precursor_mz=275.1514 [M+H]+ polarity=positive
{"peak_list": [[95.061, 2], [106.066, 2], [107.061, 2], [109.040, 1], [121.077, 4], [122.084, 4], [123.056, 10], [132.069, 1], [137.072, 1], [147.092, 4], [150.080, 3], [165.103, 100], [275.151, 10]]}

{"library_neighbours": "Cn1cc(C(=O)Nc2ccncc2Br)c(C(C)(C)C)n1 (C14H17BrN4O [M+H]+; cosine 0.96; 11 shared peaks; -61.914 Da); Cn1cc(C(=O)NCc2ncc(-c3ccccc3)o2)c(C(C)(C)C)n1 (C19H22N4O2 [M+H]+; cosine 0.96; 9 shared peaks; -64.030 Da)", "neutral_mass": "274.1430", "candidate_formulas": "C11H19FN4O3 (0.0 ppm), C12H23N2O3P (-1.8 ppm), C14H18N4O2 (+4.2 ppm), C9H16F2N8 (-9.0 ppm); 15 CHNOPSFCl formulas within 10 ppm", "formula": "C14H18N4O2", "smiles": "Cn1cc(C(=O)Nc2ccncc2O)c(C(C)(C)C)n1", "name": "3-tert-butyl-N-(3-hydroxypyridin-4-yl)-1-methyl-1H-pyrazole-4-carboxamide", "instrument": "Bruker timsTOF Pro 2", "collision_energy": "20/40/60 eV combined", "ccs": "169.3"}
